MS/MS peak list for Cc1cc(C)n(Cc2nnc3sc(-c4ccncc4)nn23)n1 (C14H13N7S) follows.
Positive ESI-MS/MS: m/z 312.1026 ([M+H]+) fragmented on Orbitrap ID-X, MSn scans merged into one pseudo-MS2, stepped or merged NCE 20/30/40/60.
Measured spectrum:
m/z 312.103; RelativeIntensity 48; ann C14H14N7S+
m/z 216.034; RelativeIntensity 50; ann C9H6N5S+
m/z 122.006; RelativeIntensity 3
m/z 109.076; RelativeIntensity 7; ann C6H9N2+
m/z 83.990; RelativeIntensity 100
m/z 56.979; RelativeIntensity 8
